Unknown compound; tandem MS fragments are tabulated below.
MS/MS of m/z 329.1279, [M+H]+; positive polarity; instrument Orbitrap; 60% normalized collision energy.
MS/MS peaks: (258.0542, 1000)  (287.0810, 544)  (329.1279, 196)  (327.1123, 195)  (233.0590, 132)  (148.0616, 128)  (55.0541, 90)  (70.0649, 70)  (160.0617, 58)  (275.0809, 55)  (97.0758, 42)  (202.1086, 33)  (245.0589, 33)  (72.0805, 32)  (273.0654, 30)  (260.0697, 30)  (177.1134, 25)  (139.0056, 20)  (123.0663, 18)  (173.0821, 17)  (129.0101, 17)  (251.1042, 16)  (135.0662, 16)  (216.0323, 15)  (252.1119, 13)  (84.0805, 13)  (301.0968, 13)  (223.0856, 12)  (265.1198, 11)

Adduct [M+H]+ -> M = 329.1279 - 1.0073 = 328.1206 Da
Formula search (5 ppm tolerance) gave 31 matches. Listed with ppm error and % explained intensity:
C13H20N4O4S +0.3 ppm, 90%
C11H14F2N8O2 -0.5 ppm, 96%
C16H17ClN6 +0.9 ppm, 99%
C16H16F4N2O +2.3 ppm, 91%
Fragment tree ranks C16H17ClN6 first (+0.9 ppm, RDBE 11).
Reading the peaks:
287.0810 C13H12ClN6+, loss of C3H6
275.0809 C12H12ClN6+, loss of C4H6
258.0542 C12H9ClN5+, loss of pyrrolidine (C4H9N)
160.0617 C7H6N5+, loss of C9H12ClN
148.0616 C6H6N5+, loss of C10H12ClN
70.0649 C4H8N+, loss of C12H10ClN5; pyrrolinium (proline/pyrrolidine immonium)
55.0541 C4H7+, loss of C12H11ClN6
Q: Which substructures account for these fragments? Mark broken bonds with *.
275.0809 *N(*)c1nc(Nc2cccc(Cl)c2)c2cnn(C)c2n1
258.0542 *c1nc(Nc2cccc(Cl)c2)c2cnn(C)c2n1
148.0616 *Nc1nc(*)nc2c1cnn2C
70.0649 *N1CCCC1
Conclusion: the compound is Cn1ncc2c(Nc3cccc(Cl)c3)nc(N3CCCC3)nc21, formula C16H17ClN6.
